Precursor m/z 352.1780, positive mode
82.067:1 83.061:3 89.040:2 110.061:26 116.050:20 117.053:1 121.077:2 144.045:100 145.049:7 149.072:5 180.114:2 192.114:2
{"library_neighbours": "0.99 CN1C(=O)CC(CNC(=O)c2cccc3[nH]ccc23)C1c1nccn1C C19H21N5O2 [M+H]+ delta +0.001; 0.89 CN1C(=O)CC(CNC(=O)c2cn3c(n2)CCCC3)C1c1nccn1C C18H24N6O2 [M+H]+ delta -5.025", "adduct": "[M+H]+", "candidate_formulas": "C19H21N5O2 (+3.4 ppm), C11H25N7O4S (+5.3 ppm), C16H22F5N3 (-7.6 ppm); 37 CHNOPSFCl formulas within 10 ppm", "formula": "C19H21N5O2", "fragments": "149.072 C8H9N2O+; 144.045 C9H6NO+; 116.050 C8H6N+; 110.061 C6H8NO+", "smiles": "CN1C(=O)CC(CNC(=O)c2ccc3cc[nH]c3c2)C1c1nccn1C", "instrument": "Bruker timsTOF Pro 2", "collision_energy": "40 eV", "ccs": "189.2"}
